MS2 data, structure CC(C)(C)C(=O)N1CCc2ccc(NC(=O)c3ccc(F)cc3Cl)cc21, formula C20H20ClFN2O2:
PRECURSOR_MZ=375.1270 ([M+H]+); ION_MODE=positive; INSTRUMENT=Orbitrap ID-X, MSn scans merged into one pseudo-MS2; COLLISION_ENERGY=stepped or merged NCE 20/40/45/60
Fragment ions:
  57.0697=63 (C4H9+)
  108.9838=6 (C6H2Cl+)
  134.0599=6 (C8H8NO+)
  136.0756=31
  156.9849=19 (C7H3ClFO+)
  156.9961=7
  291.0694=18 (C15H13ClFN2O+)
  375.1266=100 (C20H21ClFN2O2+)
